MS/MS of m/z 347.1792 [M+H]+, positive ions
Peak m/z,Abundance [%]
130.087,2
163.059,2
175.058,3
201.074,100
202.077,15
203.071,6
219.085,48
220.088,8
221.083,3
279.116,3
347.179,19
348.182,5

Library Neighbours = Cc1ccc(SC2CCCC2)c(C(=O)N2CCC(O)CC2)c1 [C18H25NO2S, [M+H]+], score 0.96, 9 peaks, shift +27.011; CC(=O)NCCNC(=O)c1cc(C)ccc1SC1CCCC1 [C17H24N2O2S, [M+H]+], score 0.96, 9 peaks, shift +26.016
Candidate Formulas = C19H26N2O2S (+1.2 ppm), C14H29F3N2S2 (-1.5 ppm), C14H21F3N6O (-2.8 ppm); 57 CHNOPSFCl formulas within 10 ppm
Formula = C19H26N2O2S
Fragments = 219.085 C13H15OS+; 201.074 C13H13S+
Rdbe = 8
Smiles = Cc1ccc(SC2CCCC2)c(C(=O)NC2CCC(=O)N(C)C2)c1
Instrument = Bruker timsTOF Pro 2
Collision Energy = 20 eV
Ccs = 187.2
